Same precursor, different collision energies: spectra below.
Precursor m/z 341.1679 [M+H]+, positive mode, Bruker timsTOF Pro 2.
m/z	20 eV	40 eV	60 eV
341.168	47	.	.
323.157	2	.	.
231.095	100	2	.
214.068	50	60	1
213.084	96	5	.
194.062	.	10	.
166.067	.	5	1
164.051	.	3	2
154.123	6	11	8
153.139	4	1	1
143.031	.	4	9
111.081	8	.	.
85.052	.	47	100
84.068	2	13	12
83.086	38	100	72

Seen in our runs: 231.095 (C10H13F2N2O2+) tops the low-energy scan, 85.052 (C4H7NO+) tops the high-energy scan.
- Label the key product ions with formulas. 231.095 C10H13F2N2O2+; 214.068 C10H10F2NO2+; 213.084 C10H11F2N2O+; 154.123 C9H16NO+; 85.052 C4H7NO+; 84.068 C4H8N2+; 83.086 C6H11+
- State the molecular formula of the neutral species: C17H22F2N2O3
- Compound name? N-[2-(cyclohexylformamido)ethyl]-2-(2,5-difluorophenoxy)acetamide
- Best-matching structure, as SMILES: O=C(COc1cc(F)ccc1F)NCCNC(=O)C1CCCCC1
